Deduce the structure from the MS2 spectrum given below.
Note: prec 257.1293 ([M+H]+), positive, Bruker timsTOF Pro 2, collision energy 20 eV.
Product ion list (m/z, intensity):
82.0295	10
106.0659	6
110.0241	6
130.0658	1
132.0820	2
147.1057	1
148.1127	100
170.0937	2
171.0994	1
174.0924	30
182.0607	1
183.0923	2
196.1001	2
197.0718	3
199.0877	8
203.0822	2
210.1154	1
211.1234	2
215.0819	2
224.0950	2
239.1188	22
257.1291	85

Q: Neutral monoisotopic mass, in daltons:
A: 256.1212
Q: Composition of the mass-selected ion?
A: C15H17N2O2+
Q: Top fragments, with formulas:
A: 239.1188 C15H15N2O+, 199.0877 C12H11N2O+, 174.0924 C11H12NO+, 148.1127 C10H14N+, 82.0295 C4H4NO+
Q: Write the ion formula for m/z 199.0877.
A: C12H11N2O+
Q: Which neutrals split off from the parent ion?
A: H2O (water) to 239.1188
Q: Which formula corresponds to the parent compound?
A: C15H16N2O2
Q: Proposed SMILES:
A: CC1(C)Cc2ccccc2N1C(=O)Cc1ccon1
Q: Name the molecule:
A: 1-(2,2-dimethyl-2,3-dihydro-1H-indol-1-yl)-2-(1,2-oxazol-3-yl)ethan-1-one
